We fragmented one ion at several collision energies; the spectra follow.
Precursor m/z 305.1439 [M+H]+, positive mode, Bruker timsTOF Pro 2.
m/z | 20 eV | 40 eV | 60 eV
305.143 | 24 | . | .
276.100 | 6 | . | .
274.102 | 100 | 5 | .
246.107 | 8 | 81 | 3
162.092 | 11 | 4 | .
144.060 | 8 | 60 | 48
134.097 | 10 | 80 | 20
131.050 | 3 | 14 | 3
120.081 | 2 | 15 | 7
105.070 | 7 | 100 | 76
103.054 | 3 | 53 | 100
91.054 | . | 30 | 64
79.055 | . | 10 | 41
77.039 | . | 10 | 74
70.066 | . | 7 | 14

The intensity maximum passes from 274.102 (C14H16N3OS+) at low energy to 103.054 (C8H7+) at high energy.
FRAGMENTS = 274.102 C14H16N3OS+, 246.107 C13H16N3S+, 162.092 C10H12NO+, 144.060 C5H10N3S+, 134.097 C9H12N+, 131.050 C9H7O+, 120.081 C8H10N+, 105.070 C8H9+
FORMULA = C15H20N4OS
NAME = 2-[(5-ethyl-4-methyl-4H-1,2,4-triazol-3-yl)sulfanyl]-N-methyl-3-phenylpropanamide
SMILES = CCc1nnc(SC(Cc2ccccc2)C(=O)NC)n1C
